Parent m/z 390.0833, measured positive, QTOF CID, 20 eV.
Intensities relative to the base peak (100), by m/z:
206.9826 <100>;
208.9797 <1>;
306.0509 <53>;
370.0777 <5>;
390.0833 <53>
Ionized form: [M+H]+. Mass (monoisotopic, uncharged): 389.0754. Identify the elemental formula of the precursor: C16H16ClF3N3O3+. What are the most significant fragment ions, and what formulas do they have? 370.0777 C16H15ClF2N3O3+; 306.0509 C13H12ClF3NO2+; 206.9826 C8H3ClF3O+. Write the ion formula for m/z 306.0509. C13H12ClF3NO2+. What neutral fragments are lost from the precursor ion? FH (hydrogen fluoride) to 370.0777. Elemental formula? C16H15ClF3N3O3. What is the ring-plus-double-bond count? 9. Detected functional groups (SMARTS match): amide; methoxy; benzene ring; pyrrolidine; trifluoromethyl; aryl chloride. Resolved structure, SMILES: COC1CC(c2nc(C)no2)N(C(=O)c2ccc(Cl)cc2C(F)(F)F)C1.
